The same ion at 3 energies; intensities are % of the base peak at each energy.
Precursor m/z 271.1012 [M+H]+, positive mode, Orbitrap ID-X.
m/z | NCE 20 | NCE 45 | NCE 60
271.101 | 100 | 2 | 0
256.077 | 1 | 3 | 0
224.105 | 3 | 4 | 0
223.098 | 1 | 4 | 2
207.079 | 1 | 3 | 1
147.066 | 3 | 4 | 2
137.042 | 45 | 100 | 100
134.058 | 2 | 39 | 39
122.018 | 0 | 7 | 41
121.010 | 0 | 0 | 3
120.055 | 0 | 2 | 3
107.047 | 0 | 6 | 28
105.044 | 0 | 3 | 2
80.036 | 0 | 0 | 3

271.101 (C14H15N4S+) rules the low-energy spectrum, and 137.042 (C8H9S+) rules the high-energy one.
{"fragments": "137.042 C8H9S+, 134.058 C6H6N4+, 122.018 C7H6S+", "formula": "C14H14N4S", "smiles": "CSc1ccc(CNc2cnc3[nH]ncc3c2)cc1"}
